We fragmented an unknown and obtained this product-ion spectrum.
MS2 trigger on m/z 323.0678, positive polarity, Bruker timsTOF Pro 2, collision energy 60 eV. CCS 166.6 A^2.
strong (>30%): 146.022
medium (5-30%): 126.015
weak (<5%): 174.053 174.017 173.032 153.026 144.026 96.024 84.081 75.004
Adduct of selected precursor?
[M+H]+
If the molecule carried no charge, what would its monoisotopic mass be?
322.0599
Top-ranked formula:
C12H13F3N2O3S
Key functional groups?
amide, sulfone, pyridine, trifluoromethyl
Resolved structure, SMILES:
CC1C(NC(=O)c2cccc(C(F)(F)F)n2)CCS1(=O)=O
